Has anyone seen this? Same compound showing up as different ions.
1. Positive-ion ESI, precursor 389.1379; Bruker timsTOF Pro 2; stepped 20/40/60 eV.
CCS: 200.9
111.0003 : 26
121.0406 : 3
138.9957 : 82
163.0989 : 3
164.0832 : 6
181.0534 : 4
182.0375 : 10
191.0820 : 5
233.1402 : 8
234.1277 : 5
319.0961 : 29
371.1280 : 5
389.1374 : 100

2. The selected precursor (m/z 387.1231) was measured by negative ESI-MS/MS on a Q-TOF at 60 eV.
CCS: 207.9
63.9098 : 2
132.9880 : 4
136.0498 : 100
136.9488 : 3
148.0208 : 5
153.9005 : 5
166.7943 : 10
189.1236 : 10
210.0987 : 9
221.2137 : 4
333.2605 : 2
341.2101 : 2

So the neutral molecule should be 388.1306 from 389.1379 as [M+H]+; 388.1304 from 387.1231 as [M-H]-.
Formula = C19H21ClN4O3
Fragments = from the [M+H]+ precursor, 319.0961 C15H16ClN4O2+; 233.1402 C12H17N4O+; 182.0375 C9H9ClNO+; 138.9957 C7H4ClO+; 111.0003 C6H4Cl+
Smiles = CC(C)C(=O)Nc1cc(C(=O)NCCNC(=O)c2ccc(Cl)cc2)ccn1
Name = 4-chloro-N-(2-{[2-(2-methylpropanamido)pyridin-4-yl]formamido}ethyl)benzamide
